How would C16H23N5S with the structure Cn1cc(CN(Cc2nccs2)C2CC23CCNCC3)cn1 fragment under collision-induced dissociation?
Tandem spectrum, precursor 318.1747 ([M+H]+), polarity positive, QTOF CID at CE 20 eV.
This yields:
95.0608 [100%] [C5H7N2+] / 108.0813 [4%] [C7H10N+] / 110.0968 [4%] [C7H12N+] / 179.0645 [3%] [C9H11N2S+] / 204.1501 [29%] [C12H18N3+] / 207.0947 [7%] [C11H15N2S+] / 209.1111 [5%] [C11H17N2S+] / 233.1764 [4%] [C13H21N4+] / 318.1744 [32%] [C16H24N5S+]
Collision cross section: 173.1
